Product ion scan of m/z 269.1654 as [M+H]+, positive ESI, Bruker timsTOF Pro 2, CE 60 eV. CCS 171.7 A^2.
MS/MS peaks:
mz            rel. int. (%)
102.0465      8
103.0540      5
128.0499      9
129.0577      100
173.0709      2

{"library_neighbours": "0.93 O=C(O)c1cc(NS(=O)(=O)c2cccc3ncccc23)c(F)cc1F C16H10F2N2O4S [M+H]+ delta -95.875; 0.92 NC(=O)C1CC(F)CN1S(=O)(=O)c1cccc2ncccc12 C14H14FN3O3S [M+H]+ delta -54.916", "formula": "C17H20N2O", "smiles": "CC(C)(CNC(=O)c1cccc2cnccc12)C1CC1"}
